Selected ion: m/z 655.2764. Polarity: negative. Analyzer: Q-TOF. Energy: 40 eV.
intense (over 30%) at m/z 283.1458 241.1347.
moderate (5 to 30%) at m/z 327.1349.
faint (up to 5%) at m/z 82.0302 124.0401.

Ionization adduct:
[2M-H]-
Chemical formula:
C18H20N2O4
Product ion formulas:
327.1349 C18H19N2O4-; 283.1458 C17H19N2O2-; 241.1347 C15H17N2O-; 82.0302 C4H4NO-
What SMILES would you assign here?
Cc1cc(CC(=O)N2CCC(C(=O)O)(c3ccccc3)CC2)no1
Can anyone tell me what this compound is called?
1-[2-(5-methyl-1,2-oxazol-3-yl)acetyl]-4-phenylpiperidine-4-carboxylic acid
